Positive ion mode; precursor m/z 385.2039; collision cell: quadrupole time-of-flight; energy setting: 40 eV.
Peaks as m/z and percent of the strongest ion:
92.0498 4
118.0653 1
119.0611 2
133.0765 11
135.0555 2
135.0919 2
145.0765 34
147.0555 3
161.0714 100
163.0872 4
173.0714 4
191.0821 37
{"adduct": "[M+H]+", "neutral_mass": "384.1962", "precursor_ion": "C21H26FN4O2+", "fragments": "191.0821 C10H11N2O2+; 163.0872 C9H11N2O+; 161.0714 C9H9N2O+; 145.0765 C9H9N2+; 133.0765 C8H9N2+", "formula": "C21H25FN4O2", "rdbe": "11", "groups": "amide, aniline nitrogen, benzene ring, pyridine, piperazine, morpholine, aryl fluoride", "smiles": "CC1CN(c2ccccc2F)CCN1C(=O)c1cccnc1N1CCOCC1", "name": "4-{3-[4-(2-fluorophenyl)-2-methylpiperazine-1-carbonyl]pyridin-2-yl}morpholine"}
